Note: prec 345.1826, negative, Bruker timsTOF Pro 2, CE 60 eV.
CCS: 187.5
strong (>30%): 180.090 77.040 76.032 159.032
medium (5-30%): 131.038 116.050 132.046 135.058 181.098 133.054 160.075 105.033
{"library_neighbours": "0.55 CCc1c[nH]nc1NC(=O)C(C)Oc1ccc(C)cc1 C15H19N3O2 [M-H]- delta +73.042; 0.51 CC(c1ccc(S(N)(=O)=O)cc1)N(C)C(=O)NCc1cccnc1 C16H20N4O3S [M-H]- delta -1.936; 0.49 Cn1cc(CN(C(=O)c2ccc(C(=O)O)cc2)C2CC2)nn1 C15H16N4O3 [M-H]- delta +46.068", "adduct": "[M-H]-", "neutral_mass": "346.1893", "candidate_formulas": "C19H26N2O4 (+1.8 ppm), C22H25F3 (-2.8 ppm), C19H26F4O (-6.1 ppm); 38 CHNOPSFCl formulas within 10 ppm", "formula": "C19H26N2O4", "precursor_ion": "C19H25N2O4-", "fragments": "180.090 C9H12N2O2-; 77.040 C6H5-; 76.032 C6H4-", "smiles": "CC(C)N(CC(=O)N1CCCCCC1)C(=O)c1ccc(C(=O)O)cc1"}
